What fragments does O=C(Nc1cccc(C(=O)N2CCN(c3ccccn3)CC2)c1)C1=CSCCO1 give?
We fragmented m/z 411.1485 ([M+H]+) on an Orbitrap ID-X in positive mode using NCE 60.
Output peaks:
[132.0443, 7.3] = C8H6NO+,
[146.0235, 16.3] = C8H4NO2+,
[150.0548, 8.4] = C8H8NO2+,
[160.0392, 9.0] = C9H6NO2+,
[164.0163, 13.0] = C8H6NOS+,
[192.0112, 27.3] = C9H6NO2S+,
[220.0063, 100.0] = C10H6NO3S+,
[248.0376, 57.0] = C12H10NO3S+
